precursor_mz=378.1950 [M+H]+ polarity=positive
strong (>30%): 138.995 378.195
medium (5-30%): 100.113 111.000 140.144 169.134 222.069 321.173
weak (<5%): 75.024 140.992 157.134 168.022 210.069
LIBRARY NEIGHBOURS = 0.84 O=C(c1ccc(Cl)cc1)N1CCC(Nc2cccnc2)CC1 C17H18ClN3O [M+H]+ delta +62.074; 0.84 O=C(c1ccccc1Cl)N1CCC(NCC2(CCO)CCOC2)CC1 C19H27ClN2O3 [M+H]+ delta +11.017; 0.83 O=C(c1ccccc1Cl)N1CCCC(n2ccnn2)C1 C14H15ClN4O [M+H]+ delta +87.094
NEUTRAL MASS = 377.1870
FORMULA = C20H28ClN3O2
FRAGMENTS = 222.069 C12H13ClNO+, 138.995 C7H4ClO+, 111.000 C6H4Cl+
RDBE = 8
SMILES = CCC1(CC)CNC(=O)C1NC1CCN(C(=O)c2ccccc2Cl)CC1
NAME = 3-{[1-(2-chlorobenzoyl)piperidin-4-yl]amino}-4,4-diethylpyrrolidin-2-one
INSTRUMENT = Bruker timsTOF Pro 2
COLLISION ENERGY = stepped 20/40/60 eV
CCS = 184.2
